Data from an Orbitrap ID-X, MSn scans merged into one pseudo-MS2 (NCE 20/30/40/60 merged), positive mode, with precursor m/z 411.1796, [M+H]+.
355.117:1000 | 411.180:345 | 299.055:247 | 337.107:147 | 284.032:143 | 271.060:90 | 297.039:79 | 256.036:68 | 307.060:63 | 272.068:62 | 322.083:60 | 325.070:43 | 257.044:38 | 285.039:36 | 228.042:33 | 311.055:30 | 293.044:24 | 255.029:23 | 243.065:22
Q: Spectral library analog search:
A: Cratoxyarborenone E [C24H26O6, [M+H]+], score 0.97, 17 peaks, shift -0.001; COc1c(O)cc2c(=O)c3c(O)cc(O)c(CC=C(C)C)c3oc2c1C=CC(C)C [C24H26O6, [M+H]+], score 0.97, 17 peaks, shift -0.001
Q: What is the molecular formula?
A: C24H26O6
Q: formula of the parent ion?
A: C24H27O6+
Q: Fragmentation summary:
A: 355.117 C20H19O6+; 337.107 C20H17O5+; 307.060 C18H11O5+; 299.055 C16H11O6+; 297.039 C16H9O6+; 284.032 C15H8O6+; 271.060 C15H11O5+; 256.036 C14H8O5+
Q: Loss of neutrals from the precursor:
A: C4H8 (butene) to 355.117
Q: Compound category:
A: Benzopyrans
Q: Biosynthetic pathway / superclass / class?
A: Shikimates and Phenylpropanoids / Xanthones
Q: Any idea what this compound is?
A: 1-Isomangostin
Q: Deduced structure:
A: c12c(CC=C(C)C)c(OC)c(O)cc1oc1cc(O)c3c(c1c2=O)OC(C)(C)CC3
